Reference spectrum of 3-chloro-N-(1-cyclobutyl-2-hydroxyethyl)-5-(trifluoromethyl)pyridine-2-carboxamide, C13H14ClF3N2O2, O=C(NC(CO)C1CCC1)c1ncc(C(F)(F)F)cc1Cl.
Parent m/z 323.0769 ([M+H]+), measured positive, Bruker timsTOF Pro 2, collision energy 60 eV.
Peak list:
strong (>30%): 179.9828 159.9767
medium (5-30%): 81.0698 79.0543 77.0386
weak (<5%): 206.9937 152.9716 144.0059 109.9790 84.9651
CCS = 166.7
